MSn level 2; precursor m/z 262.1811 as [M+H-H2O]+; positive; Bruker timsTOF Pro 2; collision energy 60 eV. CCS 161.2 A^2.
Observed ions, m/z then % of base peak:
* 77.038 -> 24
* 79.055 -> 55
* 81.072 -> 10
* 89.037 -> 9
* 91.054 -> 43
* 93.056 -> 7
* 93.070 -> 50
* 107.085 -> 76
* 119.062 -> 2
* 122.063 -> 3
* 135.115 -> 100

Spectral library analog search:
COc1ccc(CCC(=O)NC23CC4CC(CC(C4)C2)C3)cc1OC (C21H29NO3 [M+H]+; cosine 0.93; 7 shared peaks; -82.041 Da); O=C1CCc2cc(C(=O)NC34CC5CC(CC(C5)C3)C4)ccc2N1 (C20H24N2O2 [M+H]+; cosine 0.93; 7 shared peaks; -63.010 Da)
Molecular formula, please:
C16H25NO3
Unsaturation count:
5
Proposed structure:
CC(C)C(NC(=O)C12CC3CC(CC(C3)C1)C2)C(=O)O
